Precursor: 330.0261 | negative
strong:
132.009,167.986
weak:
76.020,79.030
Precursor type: [M-H]-
Which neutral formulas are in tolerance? C12H9F3N3O3P (0.0 ppm), C13H9ClF3N3O2 (-0.5 ppm), C8H15ClFN5O2S2 (-1.8 ppm), C15H8F2N3O2P (+3.5 ppm), C14H10N3O5P (-7.3 ppm); 89 CHNOPSFCl formulas within 10 ppm
Formula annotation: C13H9ClF3N3O2
Interpreted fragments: 167.986 C7H3ClNO2-; 132.009 C7H2NO2-
Groups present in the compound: amide, benzene ring, trifluoromethyl, aryl chloride
Output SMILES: O=C(Nc1ccc(Cl)cc1OCC(F)(F)F)c1ccnnc1
Instrument: Bruker timsTOF Pro 2
Collision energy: 60 eV
CCS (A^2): 165.4
